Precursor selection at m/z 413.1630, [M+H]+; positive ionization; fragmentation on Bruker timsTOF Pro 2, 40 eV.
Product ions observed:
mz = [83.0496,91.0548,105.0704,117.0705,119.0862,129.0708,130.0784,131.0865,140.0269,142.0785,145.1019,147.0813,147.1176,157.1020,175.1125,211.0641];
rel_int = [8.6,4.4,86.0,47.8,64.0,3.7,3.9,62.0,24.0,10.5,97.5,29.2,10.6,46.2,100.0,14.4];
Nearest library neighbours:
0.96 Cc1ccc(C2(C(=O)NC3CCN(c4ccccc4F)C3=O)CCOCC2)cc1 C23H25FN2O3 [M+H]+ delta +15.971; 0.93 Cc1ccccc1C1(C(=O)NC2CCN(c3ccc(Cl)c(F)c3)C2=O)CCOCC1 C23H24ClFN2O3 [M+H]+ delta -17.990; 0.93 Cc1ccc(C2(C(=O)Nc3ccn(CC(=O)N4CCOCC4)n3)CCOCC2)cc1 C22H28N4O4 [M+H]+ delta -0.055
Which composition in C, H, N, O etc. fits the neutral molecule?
C23H25ClN2O3
Annotate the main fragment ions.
175.1125 C12H15O+; 145.1019 C11H13+; 105.0704 C8H9+
Structural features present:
amide; lactam; benzene ring; aryl chloride
Give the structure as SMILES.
Cc1ccc(C2(C(=O)NC3CCN(c4cccc(Cl)c4)C3=O)CCOCC2)cc1
Identified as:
N-[1-(3-chlorophenyl)-2-oxopyrrolidin-3-yl]-4-(4-methylphenyl)oxane-4-carboxamide
